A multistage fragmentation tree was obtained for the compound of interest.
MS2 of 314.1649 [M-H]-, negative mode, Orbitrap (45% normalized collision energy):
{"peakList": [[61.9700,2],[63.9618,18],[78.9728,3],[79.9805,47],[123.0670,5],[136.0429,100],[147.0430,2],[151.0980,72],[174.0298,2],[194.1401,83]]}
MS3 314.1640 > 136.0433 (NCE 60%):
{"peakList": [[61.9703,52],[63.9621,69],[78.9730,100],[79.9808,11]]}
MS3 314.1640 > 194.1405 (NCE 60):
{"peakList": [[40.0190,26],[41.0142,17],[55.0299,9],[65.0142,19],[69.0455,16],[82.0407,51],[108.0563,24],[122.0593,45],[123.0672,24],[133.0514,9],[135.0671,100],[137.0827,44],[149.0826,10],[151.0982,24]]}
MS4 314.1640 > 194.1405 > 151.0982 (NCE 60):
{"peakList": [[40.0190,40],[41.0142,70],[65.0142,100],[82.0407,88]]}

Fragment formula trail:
C13H24N5O2S- -(C9H14N4)-> C4H10NO2S-
C13H24N5O2S- -(C4H8O2S)-> C9H16N5- -(C2H5N)-> C7H11N4-
Formula: C13H25N5O2S
Smiles: n1c(NCC)cc(NCCNS(=O)(=O)CCCC)nc1C
